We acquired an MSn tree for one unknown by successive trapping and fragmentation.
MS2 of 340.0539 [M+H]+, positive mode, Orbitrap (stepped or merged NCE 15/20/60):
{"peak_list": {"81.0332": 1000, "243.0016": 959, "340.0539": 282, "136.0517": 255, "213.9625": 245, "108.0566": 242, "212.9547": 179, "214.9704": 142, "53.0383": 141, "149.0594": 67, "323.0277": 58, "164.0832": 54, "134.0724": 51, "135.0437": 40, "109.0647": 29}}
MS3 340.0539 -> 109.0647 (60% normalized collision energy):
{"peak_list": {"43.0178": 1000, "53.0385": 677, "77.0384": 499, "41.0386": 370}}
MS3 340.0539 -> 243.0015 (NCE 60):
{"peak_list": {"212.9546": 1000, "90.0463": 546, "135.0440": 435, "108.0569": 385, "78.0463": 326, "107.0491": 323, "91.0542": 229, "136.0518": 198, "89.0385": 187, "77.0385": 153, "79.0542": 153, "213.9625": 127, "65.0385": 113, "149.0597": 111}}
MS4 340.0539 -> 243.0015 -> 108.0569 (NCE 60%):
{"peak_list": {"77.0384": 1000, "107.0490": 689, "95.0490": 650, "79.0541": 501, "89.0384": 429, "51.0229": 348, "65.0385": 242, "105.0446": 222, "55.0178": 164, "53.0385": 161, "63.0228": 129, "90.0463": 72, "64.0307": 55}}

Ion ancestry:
C15H19BrNO3+ -(C5H7NO)-> C10H12BrO2+
1. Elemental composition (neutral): C15H18BrNO3
2. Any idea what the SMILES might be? CCOc1c(CNCc2ccco2)cc(Br)cc1OC
